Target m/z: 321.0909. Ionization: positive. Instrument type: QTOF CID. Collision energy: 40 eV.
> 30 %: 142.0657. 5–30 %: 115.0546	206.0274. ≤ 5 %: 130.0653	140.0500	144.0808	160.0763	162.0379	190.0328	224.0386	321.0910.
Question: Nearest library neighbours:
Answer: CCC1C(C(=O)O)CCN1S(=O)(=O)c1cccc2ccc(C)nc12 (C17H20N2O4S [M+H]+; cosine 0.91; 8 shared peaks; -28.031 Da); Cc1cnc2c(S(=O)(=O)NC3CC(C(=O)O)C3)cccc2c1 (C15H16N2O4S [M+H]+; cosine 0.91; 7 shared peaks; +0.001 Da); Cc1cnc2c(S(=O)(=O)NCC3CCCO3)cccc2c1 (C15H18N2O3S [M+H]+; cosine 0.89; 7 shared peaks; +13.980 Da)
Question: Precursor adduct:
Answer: [M+H]+
Question: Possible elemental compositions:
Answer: C15H16N2O4S (+1.7 ppm), C13H18F2N2OS2 (+2.4 ppm), C16H9FN6O (+4.5 ppm); 78 CHNOPSFCl formulas within 10 ppm
Question: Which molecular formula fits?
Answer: C15H16N2O4S
Question: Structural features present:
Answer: carboxylic acid, sulfonamide, benzene ring, pyridine, pyrrolidine
Question: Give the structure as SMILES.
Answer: Cc1cnc2c(S(=O)(=O)N3CCC(C(=O)O)C3)cccc2c1
Question: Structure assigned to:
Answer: 1-[(3-methylquinolin-8-yl)sulfonyl]pyrrolidine-3-carboxylic acid
